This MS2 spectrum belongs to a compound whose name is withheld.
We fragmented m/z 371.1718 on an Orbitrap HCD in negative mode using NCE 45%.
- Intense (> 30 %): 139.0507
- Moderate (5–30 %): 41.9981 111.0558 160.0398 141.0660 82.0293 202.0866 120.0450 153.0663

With [M-H]- as the ion type, we get M = 371.1718 + 1.0073 = 372.1791.
36 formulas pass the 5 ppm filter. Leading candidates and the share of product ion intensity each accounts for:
C14H25ClN8O2 +0.5 ppm, 100%
C13H25N8O3P +0.9 ppm, 100%
C19H24N4O4 -1.8 ppm, 100%
C12H21FN10O3 +2.3 ppm, 100%
C12H24N10O2S -3.7 ppm, 100%
Parsimony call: C19H24N4O4 (-1.8 ppm, RDBE 10) beats C14H25ClN8O2, which covers the fragments equally but needs more heteroatom kinds.
Working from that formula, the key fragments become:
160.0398 C9H6NO2-, loss of C10H17N3O2
141.0660 C6H9N2O2-, loss of C13H14N2O2
139.0507 C6H7N2O2-, loss of C13H16N2O2
111.0558 C5H7N2O-, loss of C14H16N2O3
41.9981 CNO-, loss of C18H23N3O3; cyanate
Here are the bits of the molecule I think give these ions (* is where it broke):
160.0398 *C(=O)C(*)NC(=O)c1ccccc1
141.0660 *c1cc(=O)n(C)c(=O)n1C
139.0507 *c1cc(=O)n(C)c(=O)n1C
111.0558 *NC(=O)C(N*)C(C)C
The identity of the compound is CC(C)C(NC(=O)c1ccccc1)C(=O)NCc1cc(=O)n(C)c(=O)n1C, formula C19H24N4O4.
